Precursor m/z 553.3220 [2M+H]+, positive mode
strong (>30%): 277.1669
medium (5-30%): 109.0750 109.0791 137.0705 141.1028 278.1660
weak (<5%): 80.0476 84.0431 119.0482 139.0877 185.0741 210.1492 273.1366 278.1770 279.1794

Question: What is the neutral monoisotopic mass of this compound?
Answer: 276.1586
Question: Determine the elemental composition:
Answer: C14H20N4O2
Question: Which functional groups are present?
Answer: amide, lactam, piperidine, pyrazole
Question: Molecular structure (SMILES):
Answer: Cc1n[nH]c(C)c1CC(=O)N1CCCC2C(=O)NCC21
Question: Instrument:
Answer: Bruker timsTOF Pro 2
Question: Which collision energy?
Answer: stepped 20/40/60 eV
